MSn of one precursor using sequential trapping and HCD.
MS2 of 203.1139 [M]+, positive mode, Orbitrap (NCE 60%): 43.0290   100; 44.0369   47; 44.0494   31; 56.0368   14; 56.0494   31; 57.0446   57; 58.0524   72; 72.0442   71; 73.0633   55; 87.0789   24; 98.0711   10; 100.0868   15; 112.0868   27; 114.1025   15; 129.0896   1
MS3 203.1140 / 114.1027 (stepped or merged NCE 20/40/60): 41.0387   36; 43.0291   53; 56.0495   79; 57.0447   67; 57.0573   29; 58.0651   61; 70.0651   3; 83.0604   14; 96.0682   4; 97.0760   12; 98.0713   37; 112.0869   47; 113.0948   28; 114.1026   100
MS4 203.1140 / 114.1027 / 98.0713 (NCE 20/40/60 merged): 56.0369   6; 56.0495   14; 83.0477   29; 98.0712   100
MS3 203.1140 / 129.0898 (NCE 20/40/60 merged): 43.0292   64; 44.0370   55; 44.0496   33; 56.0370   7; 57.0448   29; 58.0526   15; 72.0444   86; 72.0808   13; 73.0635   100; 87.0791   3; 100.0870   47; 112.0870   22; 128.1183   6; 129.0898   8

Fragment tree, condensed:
C7H15N4O3+, minus C2H3NO3 gives C5H12N3+, minus CH4 gives C4H8N3+
C7H15N4O3+, minus C2H4NO2 gives C5H11N3O+
Formula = C7H15N4O3+
Smiles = CN=C(NCC1CCOC1)N[N+](=O)O
Name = (+)-Dinotefuran
